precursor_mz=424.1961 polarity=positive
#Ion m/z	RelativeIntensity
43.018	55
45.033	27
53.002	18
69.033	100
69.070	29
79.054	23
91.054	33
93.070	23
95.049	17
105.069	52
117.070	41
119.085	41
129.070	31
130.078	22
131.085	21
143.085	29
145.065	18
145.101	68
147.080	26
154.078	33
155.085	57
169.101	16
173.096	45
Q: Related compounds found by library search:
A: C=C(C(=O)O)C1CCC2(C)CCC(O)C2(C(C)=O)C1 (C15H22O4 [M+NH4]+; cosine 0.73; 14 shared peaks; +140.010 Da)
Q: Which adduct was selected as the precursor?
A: [M+NH4]+
Q: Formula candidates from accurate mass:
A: C21H26O8 (-1.2 ppm), C14H23FN6O7 (+2.6 ppm), C20H30ClF2O2P (-4.3 ppm); 75 CHNOPSFCl formulas within 5 ppm
Q: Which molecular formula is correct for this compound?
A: C21H26O8
Q: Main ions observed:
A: 69.033 C4H5O+, 53.002 C3HO+, 45.033 C2H5O+, 43.018 C2H3O+
Q: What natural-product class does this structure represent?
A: Terpenoids > Sesquiterpenoids
Q: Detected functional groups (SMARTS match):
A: ester, lactone, ketone, alcohol
Q: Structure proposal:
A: C=C(C)C(=O)OC1C2C(=C)C(=O)OC2CC(C)C=CC(=O)C(C)(O)C1OC(C)=O
Q: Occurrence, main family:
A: Asteraceae
Q: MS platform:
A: Orbitrap ID-X
Q: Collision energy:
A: NCE 60%
